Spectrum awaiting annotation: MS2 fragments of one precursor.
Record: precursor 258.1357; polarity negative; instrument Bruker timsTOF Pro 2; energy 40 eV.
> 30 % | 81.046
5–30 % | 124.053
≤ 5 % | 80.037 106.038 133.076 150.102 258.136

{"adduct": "[M-H]-", "formula": "C13H17N5O", "smiles": "Cc1nc(C(=O)NCC2CCn3ccnc3C2)c[nH]1"}
